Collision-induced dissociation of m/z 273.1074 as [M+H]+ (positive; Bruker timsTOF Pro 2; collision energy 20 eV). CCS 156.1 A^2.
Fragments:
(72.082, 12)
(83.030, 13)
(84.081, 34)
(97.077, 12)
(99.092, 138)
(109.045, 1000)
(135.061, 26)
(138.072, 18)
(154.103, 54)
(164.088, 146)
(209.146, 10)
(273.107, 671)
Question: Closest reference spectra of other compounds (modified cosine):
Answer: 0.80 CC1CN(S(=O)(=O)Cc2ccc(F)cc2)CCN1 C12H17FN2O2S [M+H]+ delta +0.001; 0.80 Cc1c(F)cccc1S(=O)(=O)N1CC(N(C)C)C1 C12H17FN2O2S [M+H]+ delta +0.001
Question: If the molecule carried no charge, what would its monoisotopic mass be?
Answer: 272.0995
Question: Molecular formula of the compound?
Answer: C12H17FN2O2S
Question: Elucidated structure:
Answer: CN(C)C1CN(S(=O)(=O)Cc2cccc(F)c2)C1
